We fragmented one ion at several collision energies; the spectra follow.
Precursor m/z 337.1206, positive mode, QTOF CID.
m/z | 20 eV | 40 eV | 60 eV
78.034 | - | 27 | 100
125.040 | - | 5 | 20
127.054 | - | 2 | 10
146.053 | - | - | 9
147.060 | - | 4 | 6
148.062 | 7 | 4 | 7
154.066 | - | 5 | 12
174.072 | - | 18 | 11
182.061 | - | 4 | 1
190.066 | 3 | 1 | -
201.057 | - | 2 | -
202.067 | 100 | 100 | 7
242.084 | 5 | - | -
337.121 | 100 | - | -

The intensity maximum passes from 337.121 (C17H14FN6O+) at low energy to 78.034 (C5H4N+) at high energy.
ADDUCT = [M+H]+
FORMULA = C17H13FN6O
SMILES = Fc1cc(CNc2ncnc3nc[nH]c23)ccc1Oc1cccnc1
